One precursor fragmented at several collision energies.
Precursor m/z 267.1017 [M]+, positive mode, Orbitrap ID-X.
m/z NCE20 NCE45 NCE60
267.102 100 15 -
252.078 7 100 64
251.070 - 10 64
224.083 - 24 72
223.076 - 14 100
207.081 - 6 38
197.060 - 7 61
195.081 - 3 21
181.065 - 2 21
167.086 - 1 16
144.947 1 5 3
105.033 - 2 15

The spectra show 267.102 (C17H15O3+) as the strongest signal at low energy, with 223.076 (C15H11O2+) taking its place at high energy.
Deduce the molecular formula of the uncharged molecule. C17H15O3+. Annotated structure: c1(OC)c(C)c(O)cc2[o+]c(-c3ccccc3)ccc12. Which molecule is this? Dracorhodin.
